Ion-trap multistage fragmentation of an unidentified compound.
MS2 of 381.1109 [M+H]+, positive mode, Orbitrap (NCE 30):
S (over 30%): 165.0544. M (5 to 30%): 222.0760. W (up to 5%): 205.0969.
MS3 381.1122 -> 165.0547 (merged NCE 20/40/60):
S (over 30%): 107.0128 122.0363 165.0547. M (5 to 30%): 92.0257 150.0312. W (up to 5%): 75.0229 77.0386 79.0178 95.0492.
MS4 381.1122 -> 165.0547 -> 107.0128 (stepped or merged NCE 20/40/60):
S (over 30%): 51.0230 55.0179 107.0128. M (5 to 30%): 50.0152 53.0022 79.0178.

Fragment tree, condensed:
C17H21N2O6S+ -(C8H12N2O3S)-> C9H9O3+ -(C3H6O)-> C6H3O2+
{"formula": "C17H20N2O6S", "class": "Amino acids, peptides, and analogues", "np_class": "Amino acids and Peptides > β-lactams", "smiles": "O=C1C(NC(=O)c2c(OC)cccc2OC)C2SC(C)(C)C(C(=O)O)N12", "name": "methicillin", "reported_from": "Tanacetum argenteum"}
